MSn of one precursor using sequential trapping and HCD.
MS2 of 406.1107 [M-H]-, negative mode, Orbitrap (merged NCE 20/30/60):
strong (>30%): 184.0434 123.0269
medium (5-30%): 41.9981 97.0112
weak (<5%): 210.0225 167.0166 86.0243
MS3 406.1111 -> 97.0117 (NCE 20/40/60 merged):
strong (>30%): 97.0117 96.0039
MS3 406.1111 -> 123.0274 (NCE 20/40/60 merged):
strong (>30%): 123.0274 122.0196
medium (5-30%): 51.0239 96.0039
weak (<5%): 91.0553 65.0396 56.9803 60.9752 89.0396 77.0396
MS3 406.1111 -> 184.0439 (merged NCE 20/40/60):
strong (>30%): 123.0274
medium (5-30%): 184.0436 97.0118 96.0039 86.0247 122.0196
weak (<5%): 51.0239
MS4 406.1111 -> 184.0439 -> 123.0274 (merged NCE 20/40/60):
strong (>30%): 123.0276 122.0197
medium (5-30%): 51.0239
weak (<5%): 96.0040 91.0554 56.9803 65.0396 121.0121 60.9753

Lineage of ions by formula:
C23H20NO4S- -(C18H15NO4)-> C5H5S-
C23H20NO4S- -(C16H13NO4)-> C7H7S-
C23H20NO4S- -(C15H10O2)-> C8H10NO2S- -(CH3NO2)-> C7H7S-
Formula	C23H21NO4S
Smiles	O=C(O)CC(Cc1cccs1)NC(=O)OCC1c2ccccc2-c2ccccc21
